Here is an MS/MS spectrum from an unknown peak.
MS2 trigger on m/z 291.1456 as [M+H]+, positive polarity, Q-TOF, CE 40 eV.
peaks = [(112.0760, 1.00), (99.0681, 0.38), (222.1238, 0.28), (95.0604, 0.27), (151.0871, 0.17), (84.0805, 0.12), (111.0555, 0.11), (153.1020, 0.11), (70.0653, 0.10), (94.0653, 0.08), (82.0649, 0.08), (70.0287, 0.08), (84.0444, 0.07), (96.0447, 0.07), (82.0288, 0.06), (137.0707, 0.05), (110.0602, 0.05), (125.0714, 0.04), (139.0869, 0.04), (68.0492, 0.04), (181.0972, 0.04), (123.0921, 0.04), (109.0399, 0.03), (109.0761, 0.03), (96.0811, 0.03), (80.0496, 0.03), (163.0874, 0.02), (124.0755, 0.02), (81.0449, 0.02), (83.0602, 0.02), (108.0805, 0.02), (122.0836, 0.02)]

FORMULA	C14H18N4O3
SMILES	CC1CN(Cc2ccon2)CC(c2nc(C3CC3)no2)O1
